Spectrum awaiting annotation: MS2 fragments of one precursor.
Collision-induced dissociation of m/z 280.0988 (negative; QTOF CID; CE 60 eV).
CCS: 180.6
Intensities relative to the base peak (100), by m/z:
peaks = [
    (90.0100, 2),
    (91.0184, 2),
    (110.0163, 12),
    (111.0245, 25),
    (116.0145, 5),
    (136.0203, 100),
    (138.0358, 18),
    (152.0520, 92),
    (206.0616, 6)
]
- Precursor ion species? [M-H]-
- Identify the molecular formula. C14H16FNO4
- Elucidated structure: COc1ccc(C(C)NC(=O)C2(C(=O)O)CC2)cc1F
- Proper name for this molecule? 1-{[1-(3-fluoro-4-methoxyphenyl)ethyl]carbamoyl}cyclopropane-1-carboxylic acid
